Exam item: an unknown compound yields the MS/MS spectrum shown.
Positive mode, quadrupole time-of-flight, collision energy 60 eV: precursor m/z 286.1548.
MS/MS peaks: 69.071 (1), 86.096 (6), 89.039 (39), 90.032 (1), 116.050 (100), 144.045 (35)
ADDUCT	[M+H]+
FORMULA	C16H19N3O2
SMILES	O=C(NCC(=O)N1CCCCC1)c1cc2ccccn2c1
